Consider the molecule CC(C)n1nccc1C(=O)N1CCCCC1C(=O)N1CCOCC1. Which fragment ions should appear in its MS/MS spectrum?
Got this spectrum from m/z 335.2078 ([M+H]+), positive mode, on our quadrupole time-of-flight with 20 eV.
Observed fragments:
178.098, 43% [C9H12N3O+] / 206.093, 100% [C10H12N3O2+] / 220.145, 13% [C12H18N3O+] / 248.140, 14% [C13H18N3O2+] / 335.209, 42% [C17H27N4O3+]
CCS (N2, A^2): 179.8
